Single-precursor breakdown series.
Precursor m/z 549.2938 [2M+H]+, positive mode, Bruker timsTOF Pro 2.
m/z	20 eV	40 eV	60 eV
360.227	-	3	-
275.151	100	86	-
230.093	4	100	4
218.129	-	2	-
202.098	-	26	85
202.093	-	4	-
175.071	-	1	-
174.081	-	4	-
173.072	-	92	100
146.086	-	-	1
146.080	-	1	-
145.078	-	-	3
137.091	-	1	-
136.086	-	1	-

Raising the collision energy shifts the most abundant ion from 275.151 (C14H19N4O2+) to 173.072 (C10H9N2O+).
Question: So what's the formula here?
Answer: C14H18N4O2
Question: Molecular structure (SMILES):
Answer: Cc1nc2cc(C(=O)NCC(=O)N(C)C)ccc2n1C
